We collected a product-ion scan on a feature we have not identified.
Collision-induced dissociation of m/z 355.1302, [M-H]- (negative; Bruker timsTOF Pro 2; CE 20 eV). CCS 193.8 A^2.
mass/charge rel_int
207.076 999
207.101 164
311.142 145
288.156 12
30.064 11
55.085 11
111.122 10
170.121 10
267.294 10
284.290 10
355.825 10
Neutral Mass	356.1372
Precursor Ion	C19H19N2O5-
Fragments	311.142 C18H19N2O3-; 207.076 C10H11N2O3-
Neutral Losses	CO2 (carbon dioxide) to 311.142
Formula	C19H20N2O5
Rdbe	11
Groups	carboxylic acid, amide, lactam, benzene ring, furan
Smiles	C(CN1CC(C(=O)NCc2ccc(C(=O)O)o2)CC1=O)c1ccccc1
